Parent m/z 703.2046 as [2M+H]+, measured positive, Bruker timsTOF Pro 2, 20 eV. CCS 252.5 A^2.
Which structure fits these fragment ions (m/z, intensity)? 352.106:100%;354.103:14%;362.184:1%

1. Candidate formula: C16H18ClN3O4
2. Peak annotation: 352.106 C16H19ClN3O4+
